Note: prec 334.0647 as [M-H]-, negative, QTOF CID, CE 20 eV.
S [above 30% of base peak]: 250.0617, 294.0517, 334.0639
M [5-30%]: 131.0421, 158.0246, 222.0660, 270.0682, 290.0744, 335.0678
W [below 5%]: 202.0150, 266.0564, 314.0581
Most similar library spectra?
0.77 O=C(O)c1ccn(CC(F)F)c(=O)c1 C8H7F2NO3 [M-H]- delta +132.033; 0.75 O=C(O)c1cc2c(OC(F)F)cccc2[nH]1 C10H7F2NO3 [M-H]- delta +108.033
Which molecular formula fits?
C15H11F2N3O4
Translate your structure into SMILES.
Cn1ncc(C(=O)Nc2ccc3oc(C(=O)O)cc3c2)c1C(F)F
